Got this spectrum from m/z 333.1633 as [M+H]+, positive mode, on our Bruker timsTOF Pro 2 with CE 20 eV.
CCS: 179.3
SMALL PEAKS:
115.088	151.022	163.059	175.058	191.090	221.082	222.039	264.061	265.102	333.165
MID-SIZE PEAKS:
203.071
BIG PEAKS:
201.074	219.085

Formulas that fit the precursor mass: C12H23F3N2O5 (+0.4 ppm), C18H24N2O2S (+0.5 ppm), C8H22F2N8O2S (+1.7 ppm), C20H25ClO2 (+5.2 ppm), C15H23ClF2N4 (-5.7 ppm); 52 CHNOPSFCl formulas within 10 ppm. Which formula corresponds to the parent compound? C18H24N2O2S. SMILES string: Cc1ccc(SC2CCCC2)c(C(=O)N2CCNC(=O)CC2)c1. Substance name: 1-[2-(cyclopentylsulfanyl)-5-methylbenzoyl]-1,4-diazepan-5-one.
